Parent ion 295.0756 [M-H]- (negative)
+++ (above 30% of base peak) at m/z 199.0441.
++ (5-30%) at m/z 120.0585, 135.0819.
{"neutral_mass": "296.0831", "formula": "C13H16N2O4S", "groups": "methoxy; sulfonamide; benzene ring", "smiles": "COc1c(C)cc(C)cc1S(=O)(=O)Nc1cnoc1C", "instrument": "Bruker timsTOF Pro 2", "collision_energy": "stepped 20/40/60 eV", "ccs": "165.3"}
